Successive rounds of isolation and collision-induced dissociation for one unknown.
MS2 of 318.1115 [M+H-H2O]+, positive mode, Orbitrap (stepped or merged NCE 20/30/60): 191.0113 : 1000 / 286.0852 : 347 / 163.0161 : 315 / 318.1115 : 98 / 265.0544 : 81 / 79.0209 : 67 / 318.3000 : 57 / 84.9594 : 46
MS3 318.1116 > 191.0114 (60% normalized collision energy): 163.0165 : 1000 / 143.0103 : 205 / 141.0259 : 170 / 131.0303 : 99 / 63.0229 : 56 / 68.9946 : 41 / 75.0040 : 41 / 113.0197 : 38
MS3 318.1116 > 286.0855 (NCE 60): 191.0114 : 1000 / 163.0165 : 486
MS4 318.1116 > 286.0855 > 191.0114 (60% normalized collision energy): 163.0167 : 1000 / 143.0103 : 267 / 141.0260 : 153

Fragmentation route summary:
C15H16F4NO2+ -(C7H13NO)-> C8H3F4O+
C15H16F4NO2+ -(CH4O)-> C14H12F4NO+ -(C6H9N)-> C8H3F4O+
formula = C15H17F4NO3
smiles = COCC1(O)CCN(C(=O)c2cc(C(F)(F)F)ccc2F)CC1
